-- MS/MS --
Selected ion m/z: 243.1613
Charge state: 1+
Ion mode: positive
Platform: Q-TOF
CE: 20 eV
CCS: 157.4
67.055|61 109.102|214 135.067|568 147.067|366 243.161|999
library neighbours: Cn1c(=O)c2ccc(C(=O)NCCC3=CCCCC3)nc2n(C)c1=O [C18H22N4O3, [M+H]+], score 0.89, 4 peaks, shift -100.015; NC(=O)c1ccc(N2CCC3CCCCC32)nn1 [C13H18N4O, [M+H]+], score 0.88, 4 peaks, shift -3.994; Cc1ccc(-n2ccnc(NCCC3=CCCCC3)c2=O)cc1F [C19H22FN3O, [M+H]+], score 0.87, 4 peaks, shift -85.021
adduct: [M+H]+
formula: C14H18N4
groups: nitrile
smiles: Cc1cc(C#N)c(NCCC2=CCCCC2)nn1
